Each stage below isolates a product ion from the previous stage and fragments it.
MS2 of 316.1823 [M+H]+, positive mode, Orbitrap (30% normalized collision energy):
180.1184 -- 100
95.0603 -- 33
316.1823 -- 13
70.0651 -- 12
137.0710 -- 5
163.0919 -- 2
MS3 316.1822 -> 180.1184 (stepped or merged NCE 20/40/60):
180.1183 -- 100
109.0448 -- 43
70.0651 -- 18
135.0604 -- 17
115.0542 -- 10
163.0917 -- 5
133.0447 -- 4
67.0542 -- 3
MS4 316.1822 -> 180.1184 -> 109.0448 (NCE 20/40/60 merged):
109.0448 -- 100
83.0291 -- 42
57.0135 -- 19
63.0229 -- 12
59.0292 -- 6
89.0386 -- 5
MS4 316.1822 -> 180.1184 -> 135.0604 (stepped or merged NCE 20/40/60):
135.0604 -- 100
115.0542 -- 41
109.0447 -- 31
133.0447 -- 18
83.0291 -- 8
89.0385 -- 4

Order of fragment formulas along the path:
C18H23FN3O+ -(C7H8N2O)-> C11H15FN+ -(C4H9N)-> C7H6F+
C18H23FN3O+ -(C7H8N2O)-> C11H15FN+ -(C2H7N)-> C9H8F+
{"formula": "C18H22FN3O", "smiles": "Cn1cc(CCC(=O)N2CCCC2Cc2cccc(F)c2)cn1"}
